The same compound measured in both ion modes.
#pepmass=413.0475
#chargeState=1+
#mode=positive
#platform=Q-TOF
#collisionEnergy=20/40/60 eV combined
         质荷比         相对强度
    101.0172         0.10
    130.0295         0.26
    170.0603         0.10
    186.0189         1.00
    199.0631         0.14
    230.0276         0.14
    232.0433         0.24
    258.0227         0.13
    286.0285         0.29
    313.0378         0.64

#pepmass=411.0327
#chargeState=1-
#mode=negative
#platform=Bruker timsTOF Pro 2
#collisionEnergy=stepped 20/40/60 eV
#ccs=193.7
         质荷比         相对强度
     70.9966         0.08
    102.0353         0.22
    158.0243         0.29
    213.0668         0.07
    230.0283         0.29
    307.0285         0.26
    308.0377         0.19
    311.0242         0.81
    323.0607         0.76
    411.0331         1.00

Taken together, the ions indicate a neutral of 412.0402 from 413.0475 as [M+H]+; 412.0400 from 411.0327 as [M-H]-.
- Formula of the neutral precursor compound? C19H13ClN4O3S
- Identify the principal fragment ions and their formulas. from the [M+H]+ precursor, 313.0378 C16H10ClN2O3+, 286.0285 C13H8N3O3S+, 186.0189 C10H4NO3+, 130.0295 C8H4NO+, 101.0172 C3H5N2S+
- What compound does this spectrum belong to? N-{2-[(3-chlorophenyl)carbamoyl]-1-benzofuran-3-yl}-4-methyl-1,2,3-thiadiazole-5-carboxamide
- What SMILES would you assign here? Cc1nnsc1C(=O)Nc1c(C(=O)Nc2cccc(Cl)c2)oc2ccccc12
